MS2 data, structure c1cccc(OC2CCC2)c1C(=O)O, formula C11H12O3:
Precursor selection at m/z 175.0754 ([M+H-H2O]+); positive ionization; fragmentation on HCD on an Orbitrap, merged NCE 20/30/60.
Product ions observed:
m/z 51.0227 | 12 / 53.0383 | 7 / 55.0541 | 68 / 57.0334 | 7 / 65.0382 | 45 / 77.0382 | 14 / 91.0541 | 25 / 95.0488 | 23 / 105.0332 | 18 / 107.0489 | 10 / 111.0434 | 5 / 119.0859 | 10 / 121.0285 | 100 / 131.0493 | 6 / 133.0286 | 14 / 147.0809 | 25 / 175.0761 | 43
